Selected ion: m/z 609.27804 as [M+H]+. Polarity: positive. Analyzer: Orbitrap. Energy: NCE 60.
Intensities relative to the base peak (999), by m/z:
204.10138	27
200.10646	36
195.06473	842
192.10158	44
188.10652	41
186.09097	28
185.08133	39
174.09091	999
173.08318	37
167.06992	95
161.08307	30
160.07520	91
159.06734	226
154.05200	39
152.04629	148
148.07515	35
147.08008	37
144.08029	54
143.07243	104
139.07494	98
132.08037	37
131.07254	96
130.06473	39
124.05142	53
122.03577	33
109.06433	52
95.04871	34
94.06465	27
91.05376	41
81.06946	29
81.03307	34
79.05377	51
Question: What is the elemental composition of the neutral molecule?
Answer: C33H40N2O9
Question: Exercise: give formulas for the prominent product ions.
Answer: 195.06473 C10H11O4+; 174.09091 C11H12NO+; 159.06734 C10H9NO+; 152.04629 C8H8O3+; 143.07243 C10H9N+
Question: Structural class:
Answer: Alkaloids and derivatives / Yohimbine alkaloids
Question: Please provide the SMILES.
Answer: COC(=O)C1C2CC3c4[nH]c5cc(OC)ccc5c4CCN3CC2CC(OC(=O)c2cc(OC)c(OC)c(OC)c2)C1OC
Question: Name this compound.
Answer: reserpine
Question: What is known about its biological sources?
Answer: Rauvolfia serpentina, Rauvolfia verticillata and 12 more
